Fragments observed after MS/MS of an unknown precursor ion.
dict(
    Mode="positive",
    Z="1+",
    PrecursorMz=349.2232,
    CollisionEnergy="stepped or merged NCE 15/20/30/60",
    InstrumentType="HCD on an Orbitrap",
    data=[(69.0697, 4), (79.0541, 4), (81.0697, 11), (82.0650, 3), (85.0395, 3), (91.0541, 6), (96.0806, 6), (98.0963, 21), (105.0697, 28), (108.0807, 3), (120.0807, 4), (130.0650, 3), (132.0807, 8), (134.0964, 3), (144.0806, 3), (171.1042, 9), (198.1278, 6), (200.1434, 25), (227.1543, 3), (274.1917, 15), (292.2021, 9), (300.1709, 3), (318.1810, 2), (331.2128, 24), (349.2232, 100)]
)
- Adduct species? [M+H]+
- MolecularFormula: C18H28N4O3
- 2D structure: C(O)(CN1CCC(CNC(=O)CNC(=O)NC)CC1)c1ccccc1
- Common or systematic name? N-{[1-(2-hydroxy-2-phenylethyl)piperidin-4-yl]methyl}-2-[(methylcarbamoyl)amino]acetamide
